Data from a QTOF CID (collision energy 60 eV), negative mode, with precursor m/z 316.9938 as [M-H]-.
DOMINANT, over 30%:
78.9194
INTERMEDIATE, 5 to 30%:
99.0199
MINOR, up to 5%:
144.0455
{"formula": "C11H12BrFN2O3", "precursor_ion": "C11H11BrFN2O3-", "smiles": "Cc1c(Br)cc(F)cc1C(=O)NC(CO)C(N)=O"}
